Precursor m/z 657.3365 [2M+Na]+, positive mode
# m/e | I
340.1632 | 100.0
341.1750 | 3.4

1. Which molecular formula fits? C17H23N3O3
2. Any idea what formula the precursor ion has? C34H46N6NaO6+
3. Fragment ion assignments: 340.1632 C17H23N3NaO3+
4. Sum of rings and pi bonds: 8
5. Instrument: Bruker timsTOF Pro 2
6. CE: 20 eV
7. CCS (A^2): 248.7
